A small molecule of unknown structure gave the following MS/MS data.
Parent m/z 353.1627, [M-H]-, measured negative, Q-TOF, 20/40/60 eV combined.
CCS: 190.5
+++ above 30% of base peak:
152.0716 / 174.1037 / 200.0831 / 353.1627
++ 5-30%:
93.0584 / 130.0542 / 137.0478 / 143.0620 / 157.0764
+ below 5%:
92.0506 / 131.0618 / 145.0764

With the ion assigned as [M-H]-, the free molecule has mass 353.1627 + 1.0073 = 354.1700.
Even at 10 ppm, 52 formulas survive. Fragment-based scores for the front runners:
C12H22N10OS +0.3 ppm, 100%
C16H23FN4O4 -1.0 ppm, 100%
C19H22N4O3 +2.2 ppm, 100%
C17H27N2O4P -2.4 ppm, 100%
Tie-break: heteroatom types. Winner C19H22N4O3 (+2.2 ppm, RDBE 11); runner-up C12H22N10OS needs more element kinds.
Assign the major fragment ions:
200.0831 C11H10N3O-, loss of C8H11NO2
174.1037 C10H12N3-, loss of C9H9NO3
157.0764 C10H9N2-, loss of C9H12N2O3
152.0716 C8H10NO2-, loss of C11H11N3O
145.0764 C9H9N2-, loss of C10H12N2O3
143.0620 C9H7N2-, loss of C10H14N2O3
130.0542 C8H6N2-, loss of C11H15N2O3
93.0584 C6H7N-, loss of C13H14N3O3
Product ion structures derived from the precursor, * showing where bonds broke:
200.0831 *C(=O)NCCCc1nc2ccccc2[nH]1
174.1037 *NCCCc1nc2ccccc2[nH]1
157.0764 *CCCc1nc2ccccc2[nH]1
152.0716 *c1[nH]c(C)c(C(=O)OC)c1C
The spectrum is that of methyl 5-{[3-(1H-1,3-benzodiazol-2-yl)propyl]carbamoyl}-2,4-dimethyl-1H-pyrrole-3-carboxylate, C19H22N4O3, SMILES COC(=O)c1c(C)[nH]c(C(=O)NCCCc2nc3ccccc3[nH]2)c1C.
